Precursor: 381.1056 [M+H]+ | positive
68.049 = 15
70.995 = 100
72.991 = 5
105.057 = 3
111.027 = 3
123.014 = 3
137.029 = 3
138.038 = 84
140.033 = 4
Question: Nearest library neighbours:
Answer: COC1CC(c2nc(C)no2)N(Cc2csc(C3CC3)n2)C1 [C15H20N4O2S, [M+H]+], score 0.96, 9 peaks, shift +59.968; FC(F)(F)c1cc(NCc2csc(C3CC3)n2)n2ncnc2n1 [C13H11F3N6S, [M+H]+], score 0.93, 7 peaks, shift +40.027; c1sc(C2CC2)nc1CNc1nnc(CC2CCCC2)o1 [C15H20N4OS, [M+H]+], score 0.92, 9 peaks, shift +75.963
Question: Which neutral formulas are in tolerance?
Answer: C16H20N4O3S2 (+1.7 ppm), C13H24ClF3N2OS2 (+3.3 ppm), C13H19ClF2N6OS (-3.8 ppm), C29H13F (-4.7 ppm), C12H16N10OS2 (+8.8 ppm); 166 CHNOPSFCl formulas within 10 ppm
Question: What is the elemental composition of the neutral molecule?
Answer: C16H20N4O3S2
Question: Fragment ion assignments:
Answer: 138.038 C7H8NS+, 123.014 C6H5NS+
Question: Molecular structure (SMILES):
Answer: O=S(=O)(CC)N1CCc2c(ncn(Cc3csc(C4CC4)n3)c2=O)C1
Question: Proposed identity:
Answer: 3-[(2-cyclopropyl-1,3-thiazol-4-yl)methyl]-7-(ethanesulfonyl)-3H,4H,5H,6H,7H,8H-pyrido[3,4-d]pyrimidin-4-one
Question: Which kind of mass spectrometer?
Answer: Bruker timsTOF Pro 2
Question: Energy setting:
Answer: 60 eV
Question: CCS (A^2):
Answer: 187.0
